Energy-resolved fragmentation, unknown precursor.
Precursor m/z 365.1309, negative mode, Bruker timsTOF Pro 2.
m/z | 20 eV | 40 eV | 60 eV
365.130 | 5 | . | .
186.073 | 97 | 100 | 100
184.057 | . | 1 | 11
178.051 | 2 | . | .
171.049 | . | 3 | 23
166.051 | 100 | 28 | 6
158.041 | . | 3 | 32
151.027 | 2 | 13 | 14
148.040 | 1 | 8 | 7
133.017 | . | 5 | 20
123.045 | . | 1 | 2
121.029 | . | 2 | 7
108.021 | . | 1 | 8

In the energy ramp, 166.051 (C8H8NO3-) starts as the base peak and 186.073 (C12H9FN-) ends as it.
adduct	[M-H]-
fragments	186.073 C12H9FN-; 184.057 C12H7FN-; 166.051 C8H8NO3-; 158.041 C10H5FN-; 151.027 C7H5NO3-; 133.017 C7H3NO2-
formula	C21H19FN2O3
smiles	COc1ccc(C(=O)N2CC=C(c3c[nH]c4cc(F)ccc34)CC2)c(O)c1
